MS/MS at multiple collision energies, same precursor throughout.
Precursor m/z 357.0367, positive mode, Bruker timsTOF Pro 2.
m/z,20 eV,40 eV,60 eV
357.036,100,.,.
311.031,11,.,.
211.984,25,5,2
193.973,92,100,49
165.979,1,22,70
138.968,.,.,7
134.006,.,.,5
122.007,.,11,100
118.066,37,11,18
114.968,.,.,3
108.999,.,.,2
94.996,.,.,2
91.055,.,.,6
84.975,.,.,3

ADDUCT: [M+H]+
FORMULA: C17H12N2O3S2
SMILES: O=C(O)C1CN(C(=O)c2csc(-c3ccsc3)n2)c2ccccc21
